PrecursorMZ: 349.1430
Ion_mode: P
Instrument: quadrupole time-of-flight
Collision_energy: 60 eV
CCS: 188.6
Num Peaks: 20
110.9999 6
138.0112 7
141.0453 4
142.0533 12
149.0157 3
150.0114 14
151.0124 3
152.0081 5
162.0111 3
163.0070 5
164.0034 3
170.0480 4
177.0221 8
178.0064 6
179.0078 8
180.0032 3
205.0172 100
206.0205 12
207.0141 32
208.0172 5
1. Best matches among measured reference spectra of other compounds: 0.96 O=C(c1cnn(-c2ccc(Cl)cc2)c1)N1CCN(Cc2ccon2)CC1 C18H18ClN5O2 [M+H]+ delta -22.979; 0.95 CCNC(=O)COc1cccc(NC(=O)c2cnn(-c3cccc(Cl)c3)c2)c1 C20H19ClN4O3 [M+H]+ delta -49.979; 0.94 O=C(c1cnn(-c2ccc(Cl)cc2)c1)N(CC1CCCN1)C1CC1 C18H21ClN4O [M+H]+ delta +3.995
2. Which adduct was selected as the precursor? [M+H]+
3. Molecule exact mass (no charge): 348.1353
4. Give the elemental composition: C17H21ClN4O2
5. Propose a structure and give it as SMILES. O=C(NCCCN1CCOCC1)c1cnn(-c2ccc(Cl)cc2)c1
